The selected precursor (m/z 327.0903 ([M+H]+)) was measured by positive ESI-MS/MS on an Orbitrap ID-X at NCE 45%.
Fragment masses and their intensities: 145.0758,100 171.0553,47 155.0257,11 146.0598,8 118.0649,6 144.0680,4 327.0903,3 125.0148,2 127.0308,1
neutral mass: 326.0822
precursor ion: C18H16ClN2O2+
fragments: 171.0553 C10H7N2O+, 155.0257 C8H8ClO+, 146.0598 C9H8NO+, 145.0758 C9H9N2+, 118.0649 C8H8N+
formula: C18H15ClN2O2
rdbe: 12
groups: amide; methoxy; benzene ring; pyridine; aryl chloride
smiles: COc1ccc(Cl)cc1CC(=O)Nc1cncc2ccccc12
